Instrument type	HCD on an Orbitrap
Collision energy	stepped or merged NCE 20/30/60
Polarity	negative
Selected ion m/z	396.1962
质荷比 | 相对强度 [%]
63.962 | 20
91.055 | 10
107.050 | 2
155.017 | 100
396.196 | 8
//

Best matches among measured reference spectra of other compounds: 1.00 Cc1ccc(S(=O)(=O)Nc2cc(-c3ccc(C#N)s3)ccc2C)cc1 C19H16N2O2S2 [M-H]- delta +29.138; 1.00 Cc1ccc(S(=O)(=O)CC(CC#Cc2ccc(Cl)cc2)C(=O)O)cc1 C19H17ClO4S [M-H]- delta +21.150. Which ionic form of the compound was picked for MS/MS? [M-H]-. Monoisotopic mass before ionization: 397.2035. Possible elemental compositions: C19H31N3O4S (-0.1 ppm), C17H25F2N7O2 (-0.8 ppm), C22H27F4NO (+1.5 ppm), C18H34F2NO2PS (+4.7 ppm); 38 CHNOPSFCl formulas within 5 ppm. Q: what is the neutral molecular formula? C19H31N3O4S. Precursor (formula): C19H30N3O4S-. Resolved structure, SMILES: Cc1ccc(S(=O)(=O)NC(C(=O)NCC2(C)CCN(C)CC2)C(C)O)cc1.
